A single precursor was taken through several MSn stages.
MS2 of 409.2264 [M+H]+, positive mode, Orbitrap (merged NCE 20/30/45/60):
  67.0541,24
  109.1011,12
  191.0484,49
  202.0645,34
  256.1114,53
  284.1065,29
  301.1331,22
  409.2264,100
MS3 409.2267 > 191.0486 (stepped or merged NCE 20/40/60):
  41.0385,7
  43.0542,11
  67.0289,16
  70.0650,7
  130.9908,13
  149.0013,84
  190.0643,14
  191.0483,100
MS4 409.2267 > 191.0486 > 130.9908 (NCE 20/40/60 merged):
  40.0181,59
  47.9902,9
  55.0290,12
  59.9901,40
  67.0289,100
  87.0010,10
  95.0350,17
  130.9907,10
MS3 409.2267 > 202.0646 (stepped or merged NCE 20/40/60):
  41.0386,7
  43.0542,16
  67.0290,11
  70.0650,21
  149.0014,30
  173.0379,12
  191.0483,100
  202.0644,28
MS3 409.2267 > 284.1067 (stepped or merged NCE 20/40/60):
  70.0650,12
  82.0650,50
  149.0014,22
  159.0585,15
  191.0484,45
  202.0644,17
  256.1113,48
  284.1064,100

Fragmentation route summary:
C20H33N4O3S+ -(C14H22N2)-> C6H11N2O3S+ -(C3H8O)-> C3H3N2O2S+
C20H33N4O3S+ -(C13H21NO)-> C7H12N3O2S+
C20H33N4O3S+ -(C8H15N)-> C12H18N3O3S+
What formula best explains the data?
C20H32N4O3S
Putative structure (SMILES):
CC(C)n1cnc(S(=O)(=O)N2CCC(C(=O)NCCC3=CCCCC3)CC2)c1
Give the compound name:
N-[2-(CYCLOHEX-1-EN-1-YL)ETHYL]-1-{[1-(PROPAN-2-YL)-1H-IMIDAZOL-4-YL]SULFONYL}PIPERIDINE-4-CARBOXAMIDE
